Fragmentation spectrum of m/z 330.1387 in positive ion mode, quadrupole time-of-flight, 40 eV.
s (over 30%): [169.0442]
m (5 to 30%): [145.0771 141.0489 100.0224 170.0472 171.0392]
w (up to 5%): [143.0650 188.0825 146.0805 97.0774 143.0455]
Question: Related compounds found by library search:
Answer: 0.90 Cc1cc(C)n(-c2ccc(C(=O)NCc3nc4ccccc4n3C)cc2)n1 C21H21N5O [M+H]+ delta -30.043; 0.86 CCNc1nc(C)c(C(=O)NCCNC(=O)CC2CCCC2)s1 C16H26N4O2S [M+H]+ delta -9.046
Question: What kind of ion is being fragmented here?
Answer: [M+H]+
Question: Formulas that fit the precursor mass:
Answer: C16H19N5OS (+1.2 ppm), C15H23NO5S (+5.3 ppm), C13H23N5OS2 (-9.1 ppm); 46 CHNOPSFCl formulas within 10 ppm
Question: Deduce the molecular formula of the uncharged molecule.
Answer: C16H19N5OS
Question: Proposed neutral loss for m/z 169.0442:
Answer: C9H11N3
Question: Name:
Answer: N-[(1S)-1-(1H-1,3-benzodiazol-2-yl)ethyl]-2-(dimethylamino)-4-methyl-1,3-thiazole-5-carboxamide
Question: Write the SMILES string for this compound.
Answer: Cc1nc(N(C)C)sc1C(=O)NC(C)c1nc2ccccc2[nH]1
